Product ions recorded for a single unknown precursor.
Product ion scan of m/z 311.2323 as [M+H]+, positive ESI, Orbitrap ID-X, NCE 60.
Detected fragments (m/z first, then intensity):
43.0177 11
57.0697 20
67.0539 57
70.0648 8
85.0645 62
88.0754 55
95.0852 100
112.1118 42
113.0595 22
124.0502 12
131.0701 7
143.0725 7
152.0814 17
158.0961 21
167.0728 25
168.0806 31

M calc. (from [M+H]+): 311.2323 - 1.0073 = 310.2250 Da
Considering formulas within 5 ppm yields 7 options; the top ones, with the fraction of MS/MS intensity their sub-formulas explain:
C11H31N6O2P +1.3 ppm, 40%
C17H30N2O3 -2.0 ppm, 77%
C10H27FN8O2 +3.0 ppm, 40%
C10H30N8OS -4.2 ppm, 40%
Fragment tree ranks C17H30N2O3 first (-2.0 ppm, RDBE 4).
Major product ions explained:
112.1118 C7H14N+, loss of C10H17NO3
95.0852 C7H11+, loss of C10H20N2O3
88.0754 C4H10NO+, loss of C13H21NO2
85.0645 C5H9O+, loss of C12H22N2O2
67.0539 C5H7+, loss of C12H24N2O3
Identified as N-{[1-(morpholin-4-yl)cyclohexyl]methyl}oxane-3-carboxamide (C17H30N2O3); SMILES: O=C(NCC1(N2CCOCC2)CCCCC1)C1CCCOC1
